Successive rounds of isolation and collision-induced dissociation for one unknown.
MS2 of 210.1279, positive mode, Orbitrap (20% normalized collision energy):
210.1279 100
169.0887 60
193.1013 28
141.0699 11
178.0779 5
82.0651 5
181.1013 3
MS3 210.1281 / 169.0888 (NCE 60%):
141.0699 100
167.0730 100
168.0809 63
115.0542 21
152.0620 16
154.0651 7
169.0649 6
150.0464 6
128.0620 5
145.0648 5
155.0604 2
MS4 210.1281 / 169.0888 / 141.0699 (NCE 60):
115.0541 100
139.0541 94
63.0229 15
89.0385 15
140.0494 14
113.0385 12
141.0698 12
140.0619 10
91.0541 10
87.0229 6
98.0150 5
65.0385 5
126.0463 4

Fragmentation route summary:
C15H16N+, minus C3H5 gives C12H11N+, minus CH2N gives C11H9+
State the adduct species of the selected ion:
[M+H]+
Which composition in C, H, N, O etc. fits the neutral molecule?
C15H15N
Connectivity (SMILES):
c1ccc2cc(C34CNCC3C4)ccc2c1
What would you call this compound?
Centanafadine
